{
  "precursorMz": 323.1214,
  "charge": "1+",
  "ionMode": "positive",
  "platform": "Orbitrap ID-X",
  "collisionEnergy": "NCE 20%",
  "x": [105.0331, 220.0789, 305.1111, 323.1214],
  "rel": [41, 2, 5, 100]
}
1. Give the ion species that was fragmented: [M+H]+
2. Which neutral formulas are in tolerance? C13H17F3N2O4 (+0.3 ppm), C19H18N2OS (+0.4 ppm), C10H18F4N2O5 (-3.3 ppm); 29 CHNOPSFCl formulas within 5 ppm
3. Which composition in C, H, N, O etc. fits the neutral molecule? C19H18N2OS
4. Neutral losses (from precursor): H2O (water) to 305.1111
5. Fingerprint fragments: 105.0331 = benzoyl
6. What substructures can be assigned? amide, benzene ring, thiazole
7. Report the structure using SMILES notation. Cc1cc(C)c(-c2csc(NC(=O)c3ccccc3)n2)c(C)c1
8. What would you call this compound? INH6
